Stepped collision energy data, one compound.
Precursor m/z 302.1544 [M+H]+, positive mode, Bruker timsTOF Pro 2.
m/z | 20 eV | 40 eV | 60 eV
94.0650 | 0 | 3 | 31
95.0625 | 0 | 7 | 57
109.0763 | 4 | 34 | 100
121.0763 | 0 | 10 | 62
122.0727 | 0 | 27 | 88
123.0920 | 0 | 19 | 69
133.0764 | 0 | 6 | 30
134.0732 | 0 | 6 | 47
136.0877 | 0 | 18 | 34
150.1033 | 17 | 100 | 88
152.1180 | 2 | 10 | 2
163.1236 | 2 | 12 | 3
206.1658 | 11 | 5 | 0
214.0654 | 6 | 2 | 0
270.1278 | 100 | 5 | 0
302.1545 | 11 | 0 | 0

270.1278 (C12H20N3O2S+) rules the low-energy spectrum, and 109.0763 (C6H9N2+) rules the high-energy one.
Question: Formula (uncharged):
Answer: C13H23N3O3S
Question: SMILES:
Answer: COC(C)(C)CS(=O)(=O)N1CCCc2c(cnn2C)C1
